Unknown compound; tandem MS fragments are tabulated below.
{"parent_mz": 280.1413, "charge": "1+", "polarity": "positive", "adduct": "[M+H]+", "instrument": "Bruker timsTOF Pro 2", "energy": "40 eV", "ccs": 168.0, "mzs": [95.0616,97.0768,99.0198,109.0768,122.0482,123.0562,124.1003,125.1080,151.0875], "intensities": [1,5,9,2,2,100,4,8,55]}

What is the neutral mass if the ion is [M+H]+? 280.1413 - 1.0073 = 279.1340 Da.
We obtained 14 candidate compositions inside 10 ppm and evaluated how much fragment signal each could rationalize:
C12H17N5O3 +3.2 ppm, 100%
C10H14FN9 -5.7 ppm, 95%
C7H15F2N9O -9.8 ppm, 100%
Parsimony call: C12H17N5O3 (+3.2 ppm, RDBE 7) beats C7H15F2N9O, which covers the fragments equally but needs more heteroatom kinds.
Breaking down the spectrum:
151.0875 C8H11N2O+, loss of C4H7N3O2
125.1080 C7H13N2+, loss of C5H5N3O3
124.1003 C7H12N2+, loss of C5H6N3O3
123.0562 C6H7N2O+, loss of C6H11N3O2
99.0198 C3H3N2O2+, loss of C9H15N3O
97.0768 C5H9N2+, loss of C7H9N3O3
For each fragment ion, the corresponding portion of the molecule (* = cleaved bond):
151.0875 *C(=O)c1c(C)nn(CC)c1C
125.1080 *c1c(C)nn(CC)c1C
124.1003 *c1c(C)nn(CC)c1C
123.0562 *C(=O)c1c(C)nn(*)c1C
Output: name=1-ethyl-N-[(5-hydroxy-1,2,4-oxadiazol-3-yl)methyl]-N,3,5-trimethyl-1H-pyrazole-4-carboxamide; formula=C12H17N5O3; smiles=CCn1nc(C)c(C(=O)N(C)Cc2noc(O)n2)c1C
